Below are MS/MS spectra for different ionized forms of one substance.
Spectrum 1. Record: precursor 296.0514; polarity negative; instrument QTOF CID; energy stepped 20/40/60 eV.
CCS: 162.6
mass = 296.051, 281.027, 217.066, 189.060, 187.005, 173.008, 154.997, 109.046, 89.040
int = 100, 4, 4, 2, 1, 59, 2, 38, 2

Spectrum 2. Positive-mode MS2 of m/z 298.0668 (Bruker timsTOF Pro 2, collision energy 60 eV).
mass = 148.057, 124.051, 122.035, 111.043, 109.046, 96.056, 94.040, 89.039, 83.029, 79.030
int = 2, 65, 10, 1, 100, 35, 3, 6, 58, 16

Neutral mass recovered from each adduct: 297.0587 from 296.0514 as [M-H]-, 297.0595 from 298.0668 as [M+H]+.
FORMULA	C12H12FN3O3S
FRAGMENTS	from the [M-H]- precursor, 281.027 C11H8FN3O3S-; 173.008 C7H6FO2S-; 109.046 C7H6F-
SMILES	COc1ccc(NS(=O)(=O)c2ccc(F)cc2C)nn1
